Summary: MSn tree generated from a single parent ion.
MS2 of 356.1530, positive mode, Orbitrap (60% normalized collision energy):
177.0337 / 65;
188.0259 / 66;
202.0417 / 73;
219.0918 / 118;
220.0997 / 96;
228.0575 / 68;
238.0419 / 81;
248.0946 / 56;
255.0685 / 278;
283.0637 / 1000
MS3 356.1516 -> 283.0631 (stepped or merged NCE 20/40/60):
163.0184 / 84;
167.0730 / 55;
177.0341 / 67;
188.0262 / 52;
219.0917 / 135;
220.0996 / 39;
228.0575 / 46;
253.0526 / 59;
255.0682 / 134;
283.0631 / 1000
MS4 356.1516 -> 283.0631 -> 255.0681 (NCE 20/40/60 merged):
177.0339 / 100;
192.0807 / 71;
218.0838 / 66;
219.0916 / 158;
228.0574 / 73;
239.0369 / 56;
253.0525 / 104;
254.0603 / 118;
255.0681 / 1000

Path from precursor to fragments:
C20H23ClN3O+ -(C4H11N)-> C16H12ClN2O+ -(CO)-> C15H12ClN2+
Question: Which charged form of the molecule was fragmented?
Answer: [M+H]+
Question: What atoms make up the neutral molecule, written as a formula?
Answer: C20H22ClN3O
Question: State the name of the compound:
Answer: amodiaquine
Question: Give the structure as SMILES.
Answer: CCN(CC)Cc1cc(Nc2ccnc3cc(Cl)ccc23)ccc1O
